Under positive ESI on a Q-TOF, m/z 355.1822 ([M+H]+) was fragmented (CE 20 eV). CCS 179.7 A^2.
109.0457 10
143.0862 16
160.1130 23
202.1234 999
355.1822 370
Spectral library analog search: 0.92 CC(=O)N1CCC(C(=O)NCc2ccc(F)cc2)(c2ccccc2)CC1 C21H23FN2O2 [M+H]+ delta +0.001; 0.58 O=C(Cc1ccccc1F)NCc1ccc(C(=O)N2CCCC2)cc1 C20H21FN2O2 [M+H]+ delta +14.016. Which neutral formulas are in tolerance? C14H23FN8S (-0.3 ppm), C21H23FN2O2 (+1.6 ppm), C15H25F3N2O4 (-4.9 ppm), C14H28F2N4S2 (+7.3 ppm), C18H27FN2O2S (-7.9 ppm); 53 CHNOPSFCl formulas within 10 ppm. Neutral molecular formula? C21H23FN2O2. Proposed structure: c1ccccc1C1(C(=O)NCc2ccccc2F)CCN(C(C)=O)CC1.
